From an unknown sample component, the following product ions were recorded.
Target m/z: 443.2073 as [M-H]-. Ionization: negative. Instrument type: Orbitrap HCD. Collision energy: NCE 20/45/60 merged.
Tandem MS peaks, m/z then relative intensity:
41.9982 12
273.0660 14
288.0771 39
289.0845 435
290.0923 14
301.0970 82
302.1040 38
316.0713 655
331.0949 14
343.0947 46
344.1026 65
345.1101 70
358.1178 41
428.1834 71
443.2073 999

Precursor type [M-H]-; M(neutral) = 443.2073 + 1.0073 = 444.2146 Da.
Within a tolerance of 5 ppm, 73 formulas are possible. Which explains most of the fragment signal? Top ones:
C14H28F4N10S -2.1 ppm, 79%
C23H32ClF3N2O -2.1 ppm, 63%
C18H38ClN2O6P -2.3 ppm, 62%
C26H28N4O3 -3.5 ppm, 100%
The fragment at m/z 41.9982 argues against C14H28F4N10S, since only C26H28N4O3 gives a fit, namely CNO-.
Selected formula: C26H28N4O3 (error -3.5 ppm, RDBE 15).
Here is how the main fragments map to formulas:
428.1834 C25H24N4O3-, loss of a methyl radical (CH3)
358.1178 C21H16N3O3-, loss of piperidine (C5H11N)
345.1101 C20H15N3O3-, loss of C6H12N
344.1026 C20H14N3O3-, loss of C6H13N
343.0947 C20H13N3O3-, loss of C6H14N
316.0713 C18H10N3O3-, loss of C8H17N
302.1040 C19H14N2O2-, loss of C7H13N2O
301.0970 C19H13N2O2-, loss of C7H14N2O
288.0771 C17H10N3O2-, loss of C9H17NO
Possible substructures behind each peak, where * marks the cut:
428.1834 *Oc1ccc2[nH]cc(C=C3C(=O)Nc4ccc(NC(=O)CCN5CCCCC5)cc43)c2c1
358.1178 *CCC(=O)Nc1ccc2c(c1)C(=Cc1c[nH]c3ccc(OC)cc13)C(=O)N2
345.1101 *CC(=O)Nc1ccc2c(c1)C(=Cc1c[nH]c3ccc(OC)cc13)C(=O)N2
344.1026 *CC(=O)Nc1ccc2c(c1)C(=Cc1c[nH]c3ccc(OC)cc13)C(=O)N2
The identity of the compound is COc1ccc2[nH]cc(C=C3C(=O)Nc4ccc(NC(=O)CCN5CCCCC5)cc43)c2c1, formula C26H28N4O3.
